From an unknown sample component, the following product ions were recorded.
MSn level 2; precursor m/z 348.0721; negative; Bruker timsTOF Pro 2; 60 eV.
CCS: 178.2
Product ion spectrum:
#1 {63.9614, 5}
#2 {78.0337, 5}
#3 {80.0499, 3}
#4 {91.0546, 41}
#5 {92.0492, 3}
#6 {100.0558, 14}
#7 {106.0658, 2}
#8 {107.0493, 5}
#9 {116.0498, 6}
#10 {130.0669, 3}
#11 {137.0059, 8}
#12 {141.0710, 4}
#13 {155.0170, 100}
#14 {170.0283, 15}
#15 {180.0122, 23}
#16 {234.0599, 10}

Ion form [M-H]-; neutral M computed as 348.0721 + 1.0073 = 349.0794.
Taking C14H17F2NO5S from the 99 candidates at 10 ppm (-0.5 ppm error, RDBE 6).
Here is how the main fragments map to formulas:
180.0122 C8H6NO2S-, loss of C6H10F2O3
170.0283 C7H8NO2S-, loss of C7H8F2O3
155.0170 C7H7O2S-, loss of C7H9F2NO3
100.0558 C5H7FN-, loss of C9H9FO5S
91.0546 C7H7-, loss of C7H9F2NO5S
Candidate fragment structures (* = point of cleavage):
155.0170 *c1cccc(S(*)(=O)=O)c1C
91.0546 *c1cccc(*)c1C
Spectrum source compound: Cc1c(C(=O)O)cccc1S(=O)(=O)N1CCC(F)(F)C(CO)C1, C14H17F2NO5S.
